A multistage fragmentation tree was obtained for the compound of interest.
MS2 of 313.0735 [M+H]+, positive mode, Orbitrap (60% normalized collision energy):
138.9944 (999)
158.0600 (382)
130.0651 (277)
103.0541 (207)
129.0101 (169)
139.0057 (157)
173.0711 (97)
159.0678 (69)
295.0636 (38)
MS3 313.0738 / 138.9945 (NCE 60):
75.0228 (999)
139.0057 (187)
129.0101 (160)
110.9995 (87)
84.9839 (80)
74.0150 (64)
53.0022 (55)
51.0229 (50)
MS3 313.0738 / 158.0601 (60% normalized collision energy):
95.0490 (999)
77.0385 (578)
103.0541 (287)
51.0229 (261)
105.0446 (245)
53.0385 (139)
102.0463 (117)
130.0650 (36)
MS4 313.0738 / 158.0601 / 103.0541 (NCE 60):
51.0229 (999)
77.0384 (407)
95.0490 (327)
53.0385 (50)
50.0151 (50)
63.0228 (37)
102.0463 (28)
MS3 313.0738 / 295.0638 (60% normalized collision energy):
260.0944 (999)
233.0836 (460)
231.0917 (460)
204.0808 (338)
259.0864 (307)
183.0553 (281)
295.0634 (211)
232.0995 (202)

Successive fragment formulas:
C17H14ClN2O2+, minus C10H10N2O gives C7H4ClO+
C17H14ClN2O2+, minus C7H6ClNO gives C10H8NO+, minus C2HNO gives C8H7+
C17H14ClN2O2+, minus H2O gives C17H12ClN2O+
Question: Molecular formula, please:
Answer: C17H13ClN2O2
Question: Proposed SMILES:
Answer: O=C(NCc1cncc(-c2ccco2)c1)c1cccc(Cl)c1
